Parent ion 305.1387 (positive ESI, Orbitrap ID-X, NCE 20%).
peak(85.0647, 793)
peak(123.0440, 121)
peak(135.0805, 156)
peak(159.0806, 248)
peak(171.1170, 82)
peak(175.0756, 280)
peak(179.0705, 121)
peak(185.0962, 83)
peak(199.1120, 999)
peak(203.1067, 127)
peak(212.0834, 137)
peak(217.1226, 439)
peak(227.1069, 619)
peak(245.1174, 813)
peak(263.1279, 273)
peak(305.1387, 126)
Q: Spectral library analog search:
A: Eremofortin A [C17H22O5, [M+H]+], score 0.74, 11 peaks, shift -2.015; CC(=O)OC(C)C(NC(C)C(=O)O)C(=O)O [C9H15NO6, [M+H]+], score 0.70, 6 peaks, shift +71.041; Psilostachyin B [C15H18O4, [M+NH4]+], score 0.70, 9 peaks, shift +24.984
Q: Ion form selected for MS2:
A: [M+H]+
Q: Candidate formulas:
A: C17H20O5 (+1.2 ppm), C18H24S2 (-1.7 ppm), C14H21FO6 (-2.6 ppm), C10H17F5N4O (-2.7 ppm), C18H16N4O (-3.2 ppm); 19 CHNOPSFCl formulas within 5 ppm
Q: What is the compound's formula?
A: C17H20O5
Q: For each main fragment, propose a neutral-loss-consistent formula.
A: 245.1174 C15H17O3+, 199.1120 C14H15O+, 85.0647 C5H9O+
Q: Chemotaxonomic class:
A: Naphthofurans
Q: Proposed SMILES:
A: CC(=O)OC1c2c(C)coc2C(=O)C23OC2CCC(C)C13C
Q: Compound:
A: 1,10-Epoxydecompositin
Q: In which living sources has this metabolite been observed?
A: Senecio lopezii, Kleinia grandiflora and others
